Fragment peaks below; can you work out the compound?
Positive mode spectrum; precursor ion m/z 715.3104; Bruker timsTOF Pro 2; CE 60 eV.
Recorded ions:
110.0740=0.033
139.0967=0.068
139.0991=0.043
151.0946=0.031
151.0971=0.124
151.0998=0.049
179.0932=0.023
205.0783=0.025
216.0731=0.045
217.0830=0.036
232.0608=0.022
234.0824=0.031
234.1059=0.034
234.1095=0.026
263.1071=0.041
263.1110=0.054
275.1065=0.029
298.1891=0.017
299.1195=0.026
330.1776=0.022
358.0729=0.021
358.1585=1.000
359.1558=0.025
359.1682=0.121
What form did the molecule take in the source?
[2M+H]+
What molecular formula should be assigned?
C14H18F3N7O
Putative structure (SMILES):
Cc1cc(NC(=O)C2Cn3c(C)nnc3CN2C)nn1CC(F)(F)F
